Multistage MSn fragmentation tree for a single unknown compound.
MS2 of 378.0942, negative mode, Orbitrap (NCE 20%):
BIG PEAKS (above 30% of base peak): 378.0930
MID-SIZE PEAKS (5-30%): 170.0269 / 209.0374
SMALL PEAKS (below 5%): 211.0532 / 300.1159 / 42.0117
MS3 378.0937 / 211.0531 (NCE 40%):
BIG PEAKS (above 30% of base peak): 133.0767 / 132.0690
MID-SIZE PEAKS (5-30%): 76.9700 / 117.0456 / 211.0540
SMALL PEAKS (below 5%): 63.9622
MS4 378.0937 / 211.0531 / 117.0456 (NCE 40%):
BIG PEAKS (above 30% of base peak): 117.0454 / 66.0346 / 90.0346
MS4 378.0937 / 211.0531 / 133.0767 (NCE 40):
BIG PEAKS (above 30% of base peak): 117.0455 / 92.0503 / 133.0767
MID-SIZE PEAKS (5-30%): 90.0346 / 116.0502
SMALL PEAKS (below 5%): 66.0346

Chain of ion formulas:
C17H20N3O3S2-, minus C8H9NOS gives C9H11N2O2S-, minus CH2O2S gives C8H9N2-
By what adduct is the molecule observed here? [M-H]-. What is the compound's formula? C17H21N3O3S2. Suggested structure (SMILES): CCCc1cc(C(=O)NN=C(C)c2ccc(NS(C)(=O)=O)cc2)cs1.
